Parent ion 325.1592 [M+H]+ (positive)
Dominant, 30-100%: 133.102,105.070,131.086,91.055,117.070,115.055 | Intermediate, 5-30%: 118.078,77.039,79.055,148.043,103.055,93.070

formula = C16H24N2O3S
precursor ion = C16H25N2O3S+
fragments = 133.102 C10H13+; 131.086 C10H11+; 105.070 C8H9+
diagnostic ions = 91.055 = benzyl/tropylium, 77.039 = phenyl
groups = amide, sulfone, tertiary amine, benzene ring
smiles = Cc1ccc(C(C)NC(=O)CN2CCS(=O)(=O)CC2)cc1C
instrument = Bruker timsTOF Pro 2
collision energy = 60 eV
